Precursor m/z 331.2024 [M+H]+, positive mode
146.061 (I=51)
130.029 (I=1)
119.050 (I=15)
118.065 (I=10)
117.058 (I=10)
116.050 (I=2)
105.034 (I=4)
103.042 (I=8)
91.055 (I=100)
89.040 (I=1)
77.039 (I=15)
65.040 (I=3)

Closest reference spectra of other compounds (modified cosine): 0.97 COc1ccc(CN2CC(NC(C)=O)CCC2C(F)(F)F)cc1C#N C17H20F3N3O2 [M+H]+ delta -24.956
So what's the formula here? C19H26N2O3
PRECURSOR_FORMULA: C19H27N2O3+
Neutral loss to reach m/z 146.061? C10H19NO2
Which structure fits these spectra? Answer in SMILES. COc1ccc(CN2CCOCC2C2CCCC2OC)cc1C#N
Instrument: Bruker timsTOF Pro 2
Collision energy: 60 eV
Collision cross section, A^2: 182.2
